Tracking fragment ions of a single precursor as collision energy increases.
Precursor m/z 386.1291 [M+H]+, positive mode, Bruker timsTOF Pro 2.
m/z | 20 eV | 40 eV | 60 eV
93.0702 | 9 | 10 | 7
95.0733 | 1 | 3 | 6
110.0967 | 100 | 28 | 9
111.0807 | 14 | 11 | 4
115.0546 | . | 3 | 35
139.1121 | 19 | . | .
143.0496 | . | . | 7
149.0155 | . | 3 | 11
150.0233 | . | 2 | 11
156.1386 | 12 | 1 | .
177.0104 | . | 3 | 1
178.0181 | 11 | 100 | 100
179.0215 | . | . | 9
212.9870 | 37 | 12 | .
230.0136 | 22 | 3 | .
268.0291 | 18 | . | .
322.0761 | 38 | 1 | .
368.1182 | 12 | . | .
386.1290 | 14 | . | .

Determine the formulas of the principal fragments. 368.1182 C19H24Cl2NO2+, 322.0761 C17H18Cl2NO+, 268.0291 C13H12Cl2NO+, 230.0136 C10H10Cl2NO+, 212.9870 C10H7Cl2O+, 156.1386 C9H18NO+, 150.0233 C9H7Cl+, 149.0155 C9H6Cl+
State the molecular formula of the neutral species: C19H25Cl2NO3
Proposed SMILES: CCOC1CC(O)(CNC(=O)C2CC2c2cccc(Cl)c2Cl)C1(C)C
